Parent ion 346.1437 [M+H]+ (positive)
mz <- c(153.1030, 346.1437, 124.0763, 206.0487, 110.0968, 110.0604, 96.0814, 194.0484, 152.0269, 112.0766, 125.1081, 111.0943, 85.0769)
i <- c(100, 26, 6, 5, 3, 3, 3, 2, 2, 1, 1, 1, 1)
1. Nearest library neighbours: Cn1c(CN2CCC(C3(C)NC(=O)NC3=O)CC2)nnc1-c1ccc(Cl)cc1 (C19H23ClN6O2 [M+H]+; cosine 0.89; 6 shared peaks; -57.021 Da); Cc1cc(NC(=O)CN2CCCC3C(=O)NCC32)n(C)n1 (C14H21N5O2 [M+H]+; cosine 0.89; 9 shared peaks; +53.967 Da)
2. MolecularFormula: C17H20ClN5O
3. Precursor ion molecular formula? C17H21ClN5O+
4. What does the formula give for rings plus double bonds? 10
5. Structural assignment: c1cc(-c2nnc(CN3CCCC4C(=O)NCC43)n2C)ccc1Cl
6. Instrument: Bruker timsTOF Pro 2
7. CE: 20/40/60 eV combined
8. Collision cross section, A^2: 186.2
